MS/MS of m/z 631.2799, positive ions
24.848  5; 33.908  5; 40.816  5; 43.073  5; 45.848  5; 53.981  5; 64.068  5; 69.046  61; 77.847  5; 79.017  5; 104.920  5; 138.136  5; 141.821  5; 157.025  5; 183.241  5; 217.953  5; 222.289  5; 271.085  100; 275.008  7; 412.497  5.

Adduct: [2M+H]+
Formula: C12H21N5O3S
Precursor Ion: C24H43N10O6S2+
Fragments: 79.017 C5H3O+, 69.046 C3H5N2+
Groups: sulfonamide, urea, pyrrolidine, imidazole
Smiles: CCNC(=O)N1CCC(NS(=O)(=O)c2cn(C)c(C)n2)C1
Instrument: Bruker timsTOF Pro 2
Collision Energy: 60 eV
Ccs: 285.9
